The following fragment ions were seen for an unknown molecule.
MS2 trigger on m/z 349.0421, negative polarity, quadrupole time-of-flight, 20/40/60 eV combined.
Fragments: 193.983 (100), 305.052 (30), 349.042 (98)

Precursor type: [M-H]-
Losses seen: CO2 (carbon dioxide) to 305.052
Top-ranked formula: C16H15ClN2O3S
Annotation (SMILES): O=C(O)C1CCCN(C(=O)c2csc(-c3cccc(Cl)c3)n2)C1
